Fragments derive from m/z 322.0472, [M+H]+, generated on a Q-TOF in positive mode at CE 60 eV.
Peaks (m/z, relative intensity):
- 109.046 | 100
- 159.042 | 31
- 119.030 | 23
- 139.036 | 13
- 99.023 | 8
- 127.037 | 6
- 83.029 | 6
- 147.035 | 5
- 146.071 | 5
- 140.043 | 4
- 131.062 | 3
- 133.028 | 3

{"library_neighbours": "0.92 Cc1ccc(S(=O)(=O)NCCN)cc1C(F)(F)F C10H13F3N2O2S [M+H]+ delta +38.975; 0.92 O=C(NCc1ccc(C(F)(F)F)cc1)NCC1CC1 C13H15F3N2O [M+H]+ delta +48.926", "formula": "C11H10F3N3O3S", "smiles": "Cc1nc(NS(=O)(=O)c2ccc(C)c(C(F)(F)F)c2)no1"}
